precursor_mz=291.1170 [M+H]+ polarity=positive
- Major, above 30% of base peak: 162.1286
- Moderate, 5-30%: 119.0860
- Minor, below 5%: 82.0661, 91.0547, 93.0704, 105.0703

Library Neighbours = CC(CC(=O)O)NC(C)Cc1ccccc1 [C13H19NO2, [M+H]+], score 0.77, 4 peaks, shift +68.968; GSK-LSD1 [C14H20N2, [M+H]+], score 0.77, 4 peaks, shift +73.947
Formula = C15H18N2O2S
Fragments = 162.1286 C11H16N+; 119.0860 C9H11+; 91.0547 C7H7+
Smiles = O=C(O)c1csc(CN2CC3C4C=CC(CC4)C3C2)n1
Name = 2-({4-azatricyclo[5.2.2.0,2,6]undec-8-en-4-yl}methyl)-1,3-thiazole-4-carboxylic acid
Instrument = Bruker timsTOF Pro 2
Collision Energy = 40 eV
Ccs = 164.0
